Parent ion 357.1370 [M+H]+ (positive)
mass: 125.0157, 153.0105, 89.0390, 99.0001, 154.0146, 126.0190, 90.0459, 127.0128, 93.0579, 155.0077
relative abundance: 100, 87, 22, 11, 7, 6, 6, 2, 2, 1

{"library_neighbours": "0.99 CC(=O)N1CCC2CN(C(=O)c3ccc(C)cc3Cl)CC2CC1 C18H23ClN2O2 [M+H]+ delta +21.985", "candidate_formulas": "C20H21ClN2O2 (+1.6 ppm), C10H22ClFN8OS (-3.5 ppm), C11H14F2N10O2 (+7.9 ppm), C12H22ClFN4O5 (+9.7 ppm); 81 CHNOPSFCl formulas within 10 ppm", "formula": "C20H21ClN2O2", "diagnostic_ions": "125.0157 = chlorobenzyl", "smiles": "Cc1ccc(C(=O)N2CCC(C(=O)N(C)c3ccccc3)C2)c(Cl)c1", "instrument": "Bruker timsTOF Pro 2", "collision_energy": "60 eV", "ccs": "185.6"}
